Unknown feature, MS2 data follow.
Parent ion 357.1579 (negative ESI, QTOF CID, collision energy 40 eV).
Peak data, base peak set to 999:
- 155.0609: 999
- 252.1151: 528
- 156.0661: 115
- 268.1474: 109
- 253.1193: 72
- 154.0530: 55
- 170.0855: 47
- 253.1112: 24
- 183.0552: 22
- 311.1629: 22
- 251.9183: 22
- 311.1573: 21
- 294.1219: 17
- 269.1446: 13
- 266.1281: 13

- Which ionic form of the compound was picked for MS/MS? [M+HCOO]-
- Suggest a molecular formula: C17H20N4O2
- Can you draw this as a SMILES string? N#Cc1c(CN2CCCC(O)(CC(N)=O)C2)cn2ccccc12
